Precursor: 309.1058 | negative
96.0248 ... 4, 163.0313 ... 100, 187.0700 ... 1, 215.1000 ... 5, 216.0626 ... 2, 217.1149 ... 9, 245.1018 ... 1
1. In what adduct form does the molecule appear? [M-H]-
2. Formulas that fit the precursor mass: C15H16F2N2O3 (+0.6 ppm), C9H19ClN6O4 (-8.2 ppm), C23H15F (-8.7 ppm), C17H23ClOS (-8.8 ppm); 46 CHNOPSFCl formulas within 10 ppm
3. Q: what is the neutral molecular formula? C15H16F2N2O3
4. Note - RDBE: 8
5. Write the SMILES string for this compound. O=C(O)C1CC2CCCCC2N1C(=O)c1ncc(F)cc1F
6. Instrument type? Bruker timsTOF Pro 2
7. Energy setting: 40 eV
8. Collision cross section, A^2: 250.1
